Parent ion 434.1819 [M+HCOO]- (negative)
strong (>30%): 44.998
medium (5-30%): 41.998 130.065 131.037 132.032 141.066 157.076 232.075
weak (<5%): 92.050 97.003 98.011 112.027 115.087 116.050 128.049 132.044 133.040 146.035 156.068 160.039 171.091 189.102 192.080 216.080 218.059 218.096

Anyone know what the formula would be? C22H23N5O2. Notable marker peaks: 41.998 = cyanate. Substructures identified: amide, benzene ring, indole. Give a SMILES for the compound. CC(C)C(C(=O)NCCc1c[nH]c2ccccc12)n1nnc2ccccc2c1=O. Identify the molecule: EiM07-17983. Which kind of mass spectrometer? Orbitrap ID-X. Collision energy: NCE 60.
